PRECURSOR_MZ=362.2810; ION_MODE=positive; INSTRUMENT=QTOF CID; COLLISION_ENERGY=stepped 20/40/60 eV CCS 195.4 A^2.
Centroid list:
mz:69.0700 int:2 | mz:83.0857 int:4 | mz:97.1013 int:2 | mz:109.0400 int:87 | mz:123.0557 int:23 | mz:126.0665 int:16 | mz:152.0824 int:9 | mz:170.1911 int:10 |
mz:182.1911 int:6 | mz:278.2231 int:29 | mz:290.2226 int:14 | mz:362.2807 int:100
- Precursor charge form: [M+H]+
- Anyone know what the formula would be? C21H35N3O2
- Which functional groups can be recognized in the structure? amide, piperidine, pyrazole
- Identify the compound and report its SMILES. Cc1cc(C(=O)N2C(C)CC(C(C)(C)C)CC2C)n(C2CCOCC2)n1
